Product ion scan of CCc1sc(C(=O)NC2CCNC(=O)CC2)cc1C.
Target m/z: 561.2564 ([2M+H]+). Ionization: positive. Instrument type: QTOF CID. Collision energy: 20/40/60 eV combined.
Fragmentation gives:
153.0375/1.00 "C8H9OS+"
263.1222/0.15 "C14H19N2OS+"
264.1063/0.05 "C14H18NO2S+"
Ion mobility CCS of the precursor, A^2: 243.0
